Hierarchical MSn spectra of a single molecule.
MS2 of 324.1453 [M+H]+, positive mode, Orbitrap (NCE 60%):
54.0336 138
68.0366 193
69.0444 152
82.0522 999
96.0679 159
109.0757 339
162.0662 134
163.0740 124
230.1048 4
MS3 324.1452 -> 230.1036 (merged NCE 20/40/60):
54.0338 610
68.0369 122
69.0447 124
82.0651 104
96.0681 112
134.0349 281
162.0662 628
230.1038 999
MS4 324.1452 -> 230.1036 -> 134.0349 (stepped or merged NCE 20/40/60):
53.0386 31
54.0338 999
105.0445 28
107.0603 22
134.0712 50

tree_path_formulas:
C17H18N5O2+ -(C6H6O)-> C11H12N5O+ -(C5H8N2)-> C6H4N3O+
Molecular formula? C17H17N5O2
In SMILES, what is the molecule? N#Cc1nc(COc2ccccc2)oc1NCCCn1ccnc1
